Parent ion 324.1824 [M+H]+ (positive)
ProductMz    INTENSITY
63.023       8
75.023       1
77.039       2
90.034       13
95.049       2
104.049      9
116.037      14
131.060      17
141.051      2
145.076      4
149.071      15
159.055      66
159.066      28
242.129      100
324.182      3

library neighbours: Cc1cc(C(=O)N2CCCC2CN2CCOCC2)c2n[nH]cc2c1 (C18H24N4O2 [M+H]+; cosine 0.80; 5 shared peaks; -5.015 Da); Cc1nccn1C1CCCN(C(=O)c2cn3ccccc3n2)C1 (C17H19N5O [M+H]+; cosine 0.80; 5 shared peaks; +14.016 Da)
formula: C18H21N5O
smiles: Cc1nccn1CC1CCCN1C(=O)c1ccc2c(c1)ncn2C
instrument: Orbitrap ID-X, MSn scans merged into one pseudo-MS2
collision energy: NCE 20/30/40/60 merged
